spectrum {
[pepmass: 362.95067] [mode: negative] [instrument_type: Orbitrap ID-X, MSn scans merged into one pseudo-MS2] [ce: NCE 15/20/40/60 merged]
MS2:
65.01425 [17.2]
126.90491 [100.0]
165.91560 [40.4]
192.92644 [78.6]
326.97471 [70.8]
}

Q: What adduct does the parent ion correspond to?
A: [M+Cl]-
Q: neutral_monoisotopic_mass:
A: 327.9821
Q: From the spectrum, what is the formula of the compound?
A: C10H9IN4O
Q: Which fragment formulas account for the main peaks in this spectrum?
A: 326.97471 C10H8IN4O-; 192.92644 C3H2IN2-; 126.90491 I-; 65.01425 C3HN2-
Q: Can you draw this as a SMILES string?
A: O=C(NCc1ccccn1)c1[nH]ncc1I
